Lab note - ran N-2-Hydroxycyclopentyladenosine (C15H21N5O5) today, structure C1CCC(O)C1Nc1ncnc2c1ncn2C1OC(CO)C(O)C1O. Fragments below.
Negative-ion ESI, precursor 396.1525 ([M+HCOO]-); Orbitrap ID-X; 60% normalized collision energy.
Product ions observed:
intense, >30%: 218.1040
moderate, 5-30%: 44.9978, 134.0468 [C5H4N5-], 200.0935 [C10H10N5-]
faint, <5%: 133.0390 [C5H3N5-], 216.0883
